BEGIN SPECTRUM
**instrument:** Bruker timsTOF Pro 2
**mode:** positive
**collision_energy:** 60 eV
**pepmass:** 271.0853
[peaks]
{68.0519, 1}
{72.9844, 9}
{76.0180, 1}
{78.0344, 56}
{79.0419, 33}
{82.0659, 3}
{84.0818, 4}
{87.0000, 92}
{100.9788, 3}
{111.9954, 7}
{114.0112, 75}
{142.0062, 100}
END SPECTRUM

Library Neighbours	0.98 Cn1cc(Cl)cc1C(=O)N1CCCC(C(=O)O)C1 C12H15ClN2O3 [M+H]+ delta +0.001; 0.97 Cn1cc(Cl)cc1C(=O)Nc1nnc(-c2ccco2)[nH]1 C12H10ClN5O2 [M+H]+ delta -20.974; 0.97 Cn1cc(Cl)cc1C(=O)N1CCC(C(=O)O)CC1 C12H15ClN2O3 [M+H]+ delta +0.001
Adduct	[M+H]+
Formula	C12H15ClN2O3
Precursor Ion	C12H16ClN2O3+
Groups	carboxylic acid, amide, pyrrolidine, aryl chloride
Smiles	Cn1cc(Cl)cc1C(=O)N1CCC(C)(C(=O)O)C1
